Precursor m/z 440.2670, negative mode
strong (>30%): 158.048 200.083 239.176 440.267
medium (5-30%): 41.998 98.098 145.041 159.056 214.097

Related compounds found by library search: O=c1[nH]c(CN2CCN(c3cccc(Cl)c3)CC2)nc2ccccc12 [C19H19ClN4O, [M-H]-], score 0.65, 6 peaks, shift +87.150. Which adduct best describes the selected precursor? [M-H]-. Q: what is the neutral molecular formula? C24H35N5O3. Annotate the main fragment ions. 239.176 C13H23N2O2-, 200.083 C11H10N3O-, 159.056 C9H7N2O-. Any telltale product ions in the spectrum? 41.998 = cyanate. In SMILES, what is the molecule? CC(C)CN(C(=O)C1CN(Cc2nc3ccccc3c(=O)[nH]2)CCO1)C1CCN(C)CC1. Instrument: Orbitrap ID-X, MSn scans merged into one pseudo-MS2. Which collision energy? stepped or merged NCE 20/40/45/60.
